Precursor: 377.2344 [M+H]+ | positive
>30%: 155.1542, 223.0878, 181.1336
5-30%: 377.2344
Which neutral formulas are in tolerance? C20H29FN4O2 (-0.9 ppm), C19H36O5S (-3.2 ppm), C23H36S2 (+3.4 ppm); 19 CHNOPSFCl formulas within 5 ppm. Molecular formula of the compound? C20H29FN4O2. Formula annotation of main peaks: 223.0878 C11H12FN2O2+, 181.1336 C10H17N2O+, 155.1542 C9H19N2+. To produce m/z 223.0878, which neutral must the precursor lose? C9H18N2. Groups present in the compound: secondary amine, aniline nitrogen, urea, benzene ring, piperidine, morpholine, pyrrolidine. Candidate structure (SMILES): O=C(Nc1cc(F)cc(N2CCOCC2)c1)N1CCC(C2CCCN2)CC1. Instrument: Orbitrap ID-X. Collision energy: 20% (normalized).
